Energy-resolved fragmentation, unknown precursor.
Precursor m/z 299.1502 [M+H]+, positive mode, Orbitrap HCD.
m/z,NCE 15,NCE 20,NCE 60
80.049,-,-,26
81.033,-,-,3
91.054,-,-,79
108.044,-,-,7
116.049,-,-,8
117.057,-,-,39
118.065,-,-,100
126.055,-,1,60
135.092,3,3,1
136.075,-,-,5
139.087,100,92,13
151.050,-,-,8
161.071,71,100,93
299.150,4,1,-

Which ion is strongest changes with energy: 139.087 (C7H11N2O+) at the low end, 118.065 (C8H8N+) at the high end.
fragments	161.071 C9H9N2O+, 139.087 C7H11N2O+, 118.065 C8H8N+, 117.057 C8H7N+, 80.049 C5H6N+
formula	C16H18N4O2
smiles	CN(Cc1cccc(=O)[nH]1)C(=O)Nc1cccc(C2CC2)n1
